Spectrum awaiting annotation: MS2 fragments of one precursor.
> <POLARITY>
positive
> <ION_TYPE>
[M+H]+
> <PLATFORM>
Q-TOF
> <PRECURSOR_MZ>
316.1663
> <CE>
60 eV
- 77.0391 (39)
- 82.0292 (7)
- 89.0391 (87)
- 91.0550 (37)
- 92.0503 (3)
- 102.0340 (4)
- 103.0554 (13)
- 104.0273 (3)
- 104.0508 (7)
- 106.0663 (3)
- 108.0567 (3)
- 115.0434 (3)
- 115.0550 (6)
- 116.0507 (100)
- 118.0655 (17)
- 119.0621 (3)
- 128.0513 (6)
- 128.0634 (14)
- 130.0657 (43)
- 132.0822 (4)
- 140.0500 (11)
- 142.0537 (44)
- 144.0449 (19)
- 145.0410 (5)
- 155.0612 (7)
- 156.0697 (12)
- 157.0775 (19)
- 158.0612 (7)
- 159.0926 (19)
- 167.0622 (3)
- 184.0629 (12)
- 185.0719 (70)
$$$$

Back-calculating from [M+H]+, 316.1663 - 1.0073 yields a neutral mass of 315.1590 Da.
Mass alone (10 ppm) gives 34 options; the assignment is C17H21N3O3, error +2.3 ppm, RDBE 9.
Fragment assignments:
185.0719 C11H9N2O+, loss of C6H13NO2
159.0926 C10H11N2+, loss of C7H11NO3
157.0775 C10H9N2+, loss of C7H13NO3
142.0537 C9H6N2+, loss of C8H16NO3
77.0391 C6H5+, loss of C11H17N3O3; phenyl
Each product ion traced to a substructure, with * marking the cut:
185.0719 *C(=O)c1cc(C)n(-c2ccccc2)n1
159.0926 *c1cc(C)n(-c2ccccc2)n1
157.0775 *c1cc(C)n(-c2ccccc2)n1
142.0537 *c1cc(*)n(-c2ccccc2)n1
With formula C17H21N3O3, the structure that explains the spectrum is Cc1cc(C(=O)NCC2(O)CCOCC2)nn1-c1ccccc1.
